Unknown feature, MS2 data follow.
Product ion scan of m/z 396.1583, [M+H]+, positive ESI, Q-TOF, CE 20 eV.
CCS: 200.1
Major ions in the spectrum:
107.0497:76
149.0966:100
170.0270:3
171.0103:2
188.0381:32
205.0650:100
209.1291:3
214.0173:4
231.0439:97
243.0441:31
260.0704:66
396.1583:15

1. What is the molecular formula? C18H25N3O5S
2. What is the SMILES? CC(C)Oc1ccc(CNC(=O)N2CC3(C2)C(C(N)=O)CCS3(=O)=O)cc1
